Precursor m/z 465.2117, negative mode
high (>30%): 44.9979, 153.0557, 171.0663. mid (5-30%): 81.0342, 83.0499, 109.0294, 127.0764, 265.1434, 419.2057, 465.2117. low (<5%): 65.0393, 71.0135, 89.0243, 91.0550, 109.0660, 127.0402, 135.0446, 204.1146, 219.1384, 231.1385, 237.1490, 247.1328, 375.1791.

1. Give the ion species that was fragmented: [M+HCOO]-
2. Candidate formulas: C24H33FO3S (+0.1 ppm), C11H30ClFN10O4 (+2.6 ppm), C21H31F3O5 (+2.7 ppm), C23H32O7 (-3.1 ppm), C19H36N2O4S2 (+4.4 ppm); 52 CHNOPSFCl formulas within 5 ppm
3. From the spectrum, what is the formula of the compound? C23H32O7
4. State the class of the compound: Naphthofurans
5. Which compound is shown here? threo-6'-Hydroxyustusolate C
6. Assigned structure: CC(O)C(O)C=CC=CC(=O)OC1C=C2COC(=O)C2(O)C2(C)CCCC(C)(C)C12
7. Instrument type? Orbitrap ID-X
8. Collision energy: merged NCE 15/20/60
